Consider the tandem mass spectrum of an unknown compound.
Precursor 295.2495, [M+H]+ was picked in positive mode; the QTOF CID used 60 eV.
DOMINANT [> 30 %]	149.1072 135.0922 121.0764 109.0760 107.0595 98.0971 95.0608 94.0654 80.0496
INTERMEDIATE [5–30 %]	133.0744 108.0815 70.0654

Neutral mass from [M+H]+: 295.2495 - 1.0073 = 294.2422 Da.
Formula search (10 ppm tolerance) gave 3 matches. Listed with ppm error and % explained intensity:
C16H30N4O +0.9 ppm, 96%
C13H31FN4O2 -3.0 ppm, 0%
C9H27FN10 +6.1 ppm, 22%
Since C16H30N4O explains more fragment intensity than any rival, it was chosen (+0.9 ppm, RDBE 4).
Consistent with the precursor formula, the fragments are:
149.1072 C9H13N2+, loss of C7H18N2O
121.0764 C7H9N2+, loss of C9H22N2O
109.0760 C6H9N2+, loss of C10H22N2O
107.0595 C6H7N2+, loss of C10H24N2O
98.0971 C6H12N+, loss of C10H19N3O
95.0608 C5H7N2+, loss of C11H24N2O
94.0654 C6H8N+, loss of C10H23N3O
Annotation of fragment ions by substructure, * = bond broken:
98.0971 *C1CCCN(C)C1*
95.0608 *C(*)c1cncn1C
94.0654 *C1CCCN(C)C1*
Result: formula C16H30N4O, SMILES CCC(COC)NCC1CCCN(C)C1c1cncn1C
